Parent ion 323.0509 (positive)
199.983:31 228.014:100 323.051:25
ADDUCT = [M+H]+
NEUTRAL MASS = 322.0429
FORMULA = C13H15BrN4O
GROUPS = amide; pyridine; pyrazole; aryl bromide
SMILES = CCN(C(=O)c1c(Br)cnn1CC)c1ccncc1
INSTRUMENT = Bruker timsTOF Pro 2
COLLISION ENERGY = 20 eV
CCS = 163.4
